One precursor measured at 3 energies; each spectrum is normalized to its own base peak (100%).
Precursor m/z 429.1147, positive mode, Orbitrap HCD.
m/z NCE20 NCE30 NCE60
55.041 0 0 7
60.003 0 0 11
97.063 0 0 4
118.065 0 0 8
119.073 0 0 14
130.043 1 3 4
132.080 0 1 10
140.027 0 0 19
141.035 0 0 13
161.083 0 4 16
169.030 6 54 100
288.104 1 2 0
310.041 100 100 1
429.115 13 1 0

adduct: [M+H]+
formula: C21H21ClN4O2S
smiles: Cc1cc(OCc2nnc(SCC(=O)N3CCc4ccccc43)n2C)ccc1Cl
